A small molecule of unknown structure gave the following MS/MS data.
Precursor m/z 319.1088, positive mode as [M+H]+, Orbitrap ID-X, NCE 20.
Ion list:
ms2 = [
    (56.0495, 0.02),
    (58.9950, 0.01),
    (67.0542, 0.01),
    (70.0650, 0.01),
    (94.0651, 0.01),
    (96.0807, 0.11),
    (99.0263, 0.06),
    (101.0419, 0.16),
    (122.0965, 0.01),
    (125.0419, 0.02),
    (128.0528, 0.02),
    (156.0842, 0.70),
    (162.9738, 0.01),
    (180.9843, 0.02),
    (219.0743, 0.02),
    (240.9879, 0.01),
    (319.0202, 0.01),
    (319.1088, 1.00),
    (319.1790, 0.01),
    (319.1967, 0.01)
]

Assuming [M+H]+, what neutral mass results? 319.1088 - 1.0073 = 318.1015 Da.
Candidates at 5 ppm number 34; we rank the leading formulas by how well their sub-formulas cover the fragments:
C14H17F3N2OS +0.5 ppm, 97%
C12H14N8OS +1.2 ppm, 97%
C9H15FN8O2S -2.3 ppm, 97%
C10H19N6O2PS -4.0 ppm, 97%
C17H16F2N2S +4.1 ppm, 95%
Equally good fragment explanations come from C14H17F3N2OS and C12H14N8OS. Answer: C14H17F3N2OS, with +0.5 ppm error and RDBE 6.
Breaking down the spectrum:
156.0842 C8H14NS+, loss of C6H4F3NO
101.0419 C5H9S+, loss of C9H9F3N2O
99.0263 C5H7S+, loss of C9H11F3N2O
96.0807 C6H10N+, loss of C8H8F3NOS
Structural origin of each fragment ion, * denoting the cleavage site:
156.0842 *C1CN(C2CCSCC2)C1
101.0419 *C1CCSCC1
99.0263 *C1CCSCC1
With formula C14H17F3N2OS, the structure that explains the spectrum is C1C(Oc2ccnc(C(F)(F)F)c2)CN1C1CCSCC1.
